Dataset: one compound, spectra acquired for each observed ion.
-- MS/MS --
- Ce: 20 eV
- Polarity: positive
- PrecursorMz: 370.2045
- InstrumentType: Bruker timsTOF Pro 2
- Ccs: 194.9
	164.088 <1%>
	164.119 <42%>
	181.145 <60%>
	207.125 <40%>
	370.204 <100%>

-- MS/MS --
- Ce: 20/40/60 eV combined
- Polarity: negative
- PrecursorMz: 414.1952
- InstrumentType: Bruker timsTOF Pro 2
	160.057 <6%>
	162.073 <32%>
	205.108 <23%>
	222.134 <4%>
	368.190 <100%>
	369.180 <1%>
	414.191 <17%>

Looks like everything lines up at 369.1972 from 370.2045 as [M+H]+, 369.1970 from 414.1952 as [M+HCOO]- neutral.
formula	C20H24FN5O
fragments	from the [M+HCOO]- precursor, 368.190 C20H23FN5O-; 222.134 C10H16N5O-; 205.108 C10H13N4O-; 162.073 C10H9FN-; 160.057 C10H7FN-
smiles	Cn1cc(N2CCCC(NC(=O)NC3C4Cc5cc(F)ccc5C43)C2)cn1
name	3-{4-fluoro-1H,1aH,6H,6aH-cyclopropa[a]inden-1-yl}-1-[1-(1-methyl-1H-pyrazol-4-yl)piperidin-3-yl]urea
